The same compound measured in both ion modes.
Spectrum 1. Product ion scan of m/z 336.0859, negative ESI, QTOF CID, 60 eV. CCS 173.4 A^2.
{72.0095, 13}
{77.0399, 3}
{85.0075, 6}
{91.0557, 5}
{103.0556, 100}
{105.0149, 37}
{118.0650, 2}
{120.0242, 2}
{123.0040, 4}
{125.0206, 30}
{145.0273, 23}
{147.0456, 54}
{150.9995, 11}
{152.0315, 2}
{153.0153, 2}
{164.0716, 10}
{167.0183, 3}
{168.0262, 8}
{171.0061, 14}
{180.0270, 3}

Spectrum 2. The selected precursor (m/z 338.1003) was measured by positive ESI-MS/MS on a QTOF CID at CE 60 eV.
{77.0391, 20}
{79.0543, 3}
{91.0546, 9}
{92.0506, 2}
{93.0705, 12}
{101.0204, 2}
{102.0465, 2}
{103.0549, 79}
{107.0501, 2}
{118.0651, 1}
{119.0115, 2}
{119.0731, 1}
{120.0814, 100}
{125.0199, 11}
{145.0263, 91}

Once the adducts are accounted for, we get 337.0932 from 336.0859 as [M-H]-, 337.0930 from 338.1003 as [M+H]+.
FORMULA	C17H14F3NO3
FRAGMENTS	from the [M+H]+ precursor, 145.0263 C7H4F3+, 125.0199 C7H3F2+, 91.0546 C7H7+, 79.0543 C6H7+, 77.0391 C6H5+
SMILES	O=C(Cc1cc(F)c(F)cc1F)NC(Cc1ccccc1)C(=O)O
NAME	(2R)-3-phenyl-2-[2-(2,4,5-trifluorophenyl)acetamido]propanoic acid
